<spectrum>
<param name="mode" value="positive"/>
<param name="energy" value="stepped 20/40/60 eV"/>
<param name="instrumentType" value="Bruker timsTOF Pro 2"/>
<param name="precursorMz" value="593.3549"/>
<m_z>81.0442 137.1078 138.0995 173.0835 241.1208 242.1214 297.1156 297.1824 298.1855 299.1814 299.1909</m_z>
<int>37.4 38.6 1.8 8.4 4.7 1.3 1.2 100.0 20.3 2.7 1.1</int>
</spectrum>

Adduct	[2M+H]+
Formula	C16H20N6
Smiles	CC(C)(C)n1cc(CNc2nncn2-c2ccccc2)cn1
